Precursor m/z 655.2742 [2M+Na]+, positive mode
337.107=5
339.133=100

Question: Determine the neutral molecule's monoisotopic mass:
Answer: 316.1423
Question: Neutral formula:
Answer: C17H20N2O4
Question: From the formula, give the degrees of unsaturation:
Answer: 9
Question: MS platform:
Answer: Bruker timsTOF Pro 2
Question: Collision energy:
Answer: 20 eV
Question: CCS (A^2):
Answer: 245.3
